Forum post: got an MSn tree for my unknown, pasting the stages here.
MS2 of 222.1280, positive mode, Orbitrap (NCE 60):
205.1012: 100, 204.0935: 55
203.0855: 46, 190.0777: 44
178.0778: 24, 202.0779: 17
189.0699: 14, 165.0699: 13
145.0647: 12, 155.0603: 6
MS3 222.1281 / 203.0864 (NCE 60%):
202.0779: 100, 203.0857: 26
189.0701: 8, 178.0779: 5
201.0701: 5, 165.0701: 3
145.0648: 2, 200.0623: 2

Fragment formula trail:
C16H16N+, minus H5N gives C16H11+
Note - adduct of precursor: [M+H]+. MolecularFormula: C16H15N. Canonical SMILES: CC12NC(Cc3ccccc31)c1ccccc12.
